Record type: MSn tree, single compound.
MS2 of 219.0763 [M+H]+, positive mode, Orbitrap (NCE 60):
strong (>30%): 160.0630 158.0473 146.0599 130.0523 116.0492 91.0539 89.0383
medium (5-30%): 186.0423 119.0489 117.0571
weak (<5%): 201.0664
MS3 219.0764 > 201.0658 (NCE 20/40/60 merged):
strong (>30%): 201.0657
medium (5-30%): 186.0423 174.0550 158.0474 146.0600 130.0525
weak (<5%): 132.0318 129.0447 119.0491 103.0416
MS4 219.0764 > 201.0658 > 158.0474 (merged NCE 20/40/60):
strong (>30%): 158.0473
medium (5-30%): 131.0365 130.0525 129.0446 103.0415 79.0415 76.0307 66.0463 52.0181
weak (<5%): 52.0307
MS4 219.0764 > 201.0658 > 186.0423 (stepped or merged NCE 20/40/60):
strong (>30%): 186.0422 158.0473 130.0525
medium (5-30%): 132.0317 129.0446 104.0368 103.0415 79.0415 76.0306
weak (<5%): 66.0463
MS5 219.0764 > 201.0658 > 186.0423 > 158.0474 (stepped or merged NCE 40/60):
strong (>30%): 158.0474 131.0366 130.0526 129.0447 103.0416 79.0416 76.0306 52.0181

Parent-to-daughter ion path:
C11H11N2O3+ -(H2O)-> C11H9N2O2+ -(C2H3O)-> C9H6N2O+
C11H11N2O3+ -(H2O)-> C11H9N2O2+ -(CH3)-> C10H6N2O2+ -(CO)-> C9H6N2O+
Formula	C11H10N2O3
Smiles	c12ccccc1c(CC(=O)O)nn(C)c2=O
